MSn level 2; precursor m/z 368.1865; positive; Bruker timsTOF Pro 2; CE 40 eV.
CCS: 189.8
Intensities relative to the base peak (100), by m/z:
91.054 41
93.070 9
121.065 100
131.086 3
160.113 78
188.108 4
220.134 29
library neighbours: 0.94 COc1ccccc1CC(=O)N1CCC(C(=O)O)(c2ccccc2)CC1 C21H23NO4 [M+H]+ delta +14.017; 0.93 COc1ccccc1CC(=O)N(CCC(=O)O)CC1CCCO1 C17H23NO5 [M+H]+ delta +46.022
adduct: [M+H]+
formula: C22H25NO4
smiles: COC(=O)C1(c2ccccc2)CCN(C(=O)Cc2ccccc2OC)CC1
